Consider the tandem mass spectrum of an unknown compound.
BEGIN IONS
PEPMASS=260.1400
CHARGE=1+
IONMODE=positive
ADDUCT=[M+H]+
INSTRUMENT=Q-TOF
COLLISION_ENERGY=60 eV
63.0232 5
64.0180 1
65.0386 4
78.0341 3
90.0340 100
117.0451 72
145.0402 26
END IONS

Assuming [M+H]+, subtracting the adduct gives 260.1400 - 1.0073 = 259.1327 Da for the neutral.
Got 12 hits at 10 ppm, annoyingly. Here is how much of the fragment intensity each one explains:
C7H17N9S -0.2 ppm, 66%
C14H17N3O2 +2.5 ppm, 100%
C12H22NO3P -3.9 ppm, 53%
C7H14FN9O +8.4 ppm, 66%
Result: C14H17N3O2 explains the most MS/MS signal at +2.5 ppm, RDBE 8.
Main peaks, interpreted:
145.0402 C8H5N2O+, loss of C6H13NO
117.0451 C7H5N2+, loss of C7H13NO2
90.0340 C6H4N+, loss of C8H14N2O2
65.0386 C5H5+, loss of C9H13N3O2
63.0232 C5H3+, loss of C9H15N3O2
Verdict: N-cyclopropyl-N-(2-methoxyethyl)imidazo[1,2-a]pyridine-2-carboxamide, formula C14H17N3O2, SMILES COCCN(C(=O)c1cn2ccccc2n1)C1CC1.
